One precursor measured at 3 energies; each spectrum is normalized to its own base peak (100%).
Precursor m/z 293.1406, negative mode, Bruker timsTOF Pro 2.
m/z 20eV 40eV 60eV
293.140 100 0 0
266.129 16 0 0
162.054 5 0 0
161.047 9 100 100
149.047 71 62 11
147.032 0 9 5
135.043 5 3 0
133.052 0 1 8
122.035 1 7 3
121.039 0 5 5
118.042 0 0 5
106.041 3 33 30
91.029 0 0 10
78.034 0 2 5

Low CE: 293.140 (C17H17N4O-) most intense. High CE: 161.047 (C7H5N4O-) most intense.
- Which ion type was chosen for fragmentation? [M-H]-
- Top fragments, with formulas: 266.129 C16H16N3O-, 161.047 C7H5N4O-, 149.047 C6H5N4O-, 106.041 C5H4N3-
- Deduce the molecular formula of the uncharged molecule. C17H18N4O
- Propose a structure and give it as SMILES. Cc1noc2ncnc(NCC3CCCc4ccccc43)c12
- So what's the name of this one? 3-methyl-N-[(1,2,3,4-tetrahydronaphthalen-1-yl)methyl]-[1,2]oxazolo[5,4-d]pyrimidin-4-amine
